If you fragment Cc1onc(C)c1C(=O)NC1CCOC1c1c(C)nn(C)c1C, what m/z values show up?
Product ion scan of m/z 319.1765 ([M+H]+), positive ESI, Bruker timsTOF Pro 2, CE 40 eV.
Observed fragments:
tall (30-100%):
82.029 [C4H4NO+] 124.040 [C6H6NO2+]
medium (5-30%):
111.092 [C6H11N2+] 123.092 [C7H11N2+]
short (0-5%):
98.061 [C5H8NO+] 112.040 [C5H6NO2+] 151.087 [C8H11N2O+] 161.108 [C10H13N2+] 178.135 [C10H16N3+] 209.092 [C10H13N2O3+]
CCS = 175.7
